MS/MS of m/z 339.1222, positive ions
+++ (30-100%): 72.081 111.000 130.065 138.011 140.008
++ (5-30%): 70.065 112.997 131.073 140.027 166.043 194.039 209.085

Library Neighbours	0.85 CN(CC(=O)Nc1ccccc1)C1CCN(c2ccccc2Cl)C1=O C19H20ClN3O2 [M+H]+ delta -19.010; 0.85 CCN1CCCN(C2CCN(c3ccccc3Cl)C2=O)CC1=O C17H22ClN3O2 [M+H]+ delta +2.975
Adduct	[M+H]+
Neutral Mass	338.1146
Candidate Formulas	C15H19ClN4O3 (+1.1 ppm), C14H19N4O4P (+1.6 ppm), C11H17F3N6OS (+3.7 ppm), C13H15F5N4O (-5.0 ppm), C14H23ClO7 (+5.0 ppm); 77 CHNOPSFCl formulas within 10 ppm
Formula	C15H19ClN4O3
Fragments	138.011 C7H5ClN+, 131.073 C9H9N+, 130.065 C9H8N+, 111.000 C6H4Cl+, 72.081 C4H10N+
Groups	amide, lactam, imide, tertiary amine, urea, benzene ring, aryl chloride
Smiles	c1(N2CCC(N(C)CC(=O)NC(=O)NC)C2=O)ccccc1Cl
Instrument	Bruker timsTOF Pro 2
Collision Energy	60 eV
Ccs	175.2
